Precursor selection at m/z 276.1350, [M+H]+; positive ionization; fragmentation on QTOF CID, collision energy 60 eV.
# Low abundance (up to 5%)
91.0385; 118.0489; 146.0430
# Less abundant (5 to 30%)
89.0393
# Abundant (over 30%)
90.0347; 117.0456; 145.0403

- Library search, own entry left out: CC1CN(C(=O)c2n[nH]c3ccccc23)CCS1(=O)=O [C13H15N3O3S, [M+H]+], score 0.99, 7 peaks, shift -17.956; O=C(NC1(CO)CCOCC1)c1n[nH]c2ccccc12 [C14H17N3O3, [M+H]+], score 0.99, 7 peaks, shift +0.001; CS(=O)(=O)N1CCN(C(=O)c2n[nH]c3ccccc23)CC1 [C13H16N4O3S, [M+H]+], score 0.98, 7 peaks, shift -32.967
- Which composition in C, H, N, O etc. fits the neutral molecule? C14H17N3O3
- Molecular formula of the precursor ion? C14H18N3O3+
- Deduced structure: CCC(C)N(CC(=O)O)C(=O)c1n[nH]c2ccccc12
